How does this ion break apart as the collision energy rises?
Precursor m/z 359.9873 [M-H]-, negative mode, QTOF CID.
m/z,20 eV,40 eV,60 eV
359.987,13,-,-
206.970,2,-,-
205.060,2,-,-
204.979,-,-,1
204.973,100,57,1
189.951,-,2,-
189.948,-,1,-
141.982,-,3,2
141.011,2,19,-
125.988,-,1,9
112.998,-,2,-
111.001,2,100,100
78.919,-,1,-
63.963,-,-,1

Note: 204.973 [C7H6ClO3S-] is the top peak at low CE, replaced by 111.001 [C6H4Cl-] once the energy is high.
Peak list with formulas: 204.973 C7H6ClO3S-; 141.011 C7H6ClO-; 111.001 C6H4Cl-. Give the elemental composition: C14H13Cl2NO4S. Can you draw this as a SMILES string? c1(Cl)cc(S(=O)(=O)Nc2cc(Cl)cc(C)c2O)ccc1OC.
